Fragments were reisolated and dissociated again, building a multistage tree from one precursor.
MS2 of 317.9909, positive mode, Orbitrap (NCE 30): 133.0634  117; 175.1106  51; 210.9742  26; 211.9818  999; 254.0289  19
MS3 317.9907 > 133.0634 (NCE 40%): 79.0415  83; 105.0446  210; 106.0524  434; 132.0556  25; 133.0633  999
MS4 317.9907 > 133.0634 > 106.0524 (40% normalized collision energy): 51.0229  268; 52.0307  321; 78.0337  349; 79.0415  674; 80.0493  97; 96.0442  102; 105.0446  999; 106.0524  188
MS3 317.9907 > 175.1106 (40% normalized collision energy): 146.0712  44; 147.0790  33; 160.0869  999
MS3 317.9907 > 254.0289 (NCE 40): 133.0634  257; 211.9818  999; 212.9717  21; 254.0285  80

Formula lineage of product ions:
C10H13BrN3O2S+ -(C3H6BrO2S)-> C7H7N3+ -(CHN)-> C6H6N2+
Ion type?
[M+H]+
Formula:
C10H12BrN3O2S
Structure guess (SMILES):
CC(C)S(=O)(=O)n1c(N)nc2ccc(Br)cc21
